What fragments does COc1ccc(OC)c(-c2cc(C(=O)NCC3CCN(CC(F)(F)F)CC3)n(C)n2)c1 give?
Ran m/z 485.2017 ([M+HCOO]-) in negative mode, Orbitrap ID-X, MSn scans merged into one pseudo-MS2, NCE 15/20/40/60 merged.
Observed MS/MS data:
    m_z 44.9977; I 13
    m_z 52.0191; I 4
    m_z 54.0348; I 100
    m_z 162.0561; I 2
    m_z 217.0982; I 11
    m_z 439.1963; I 19
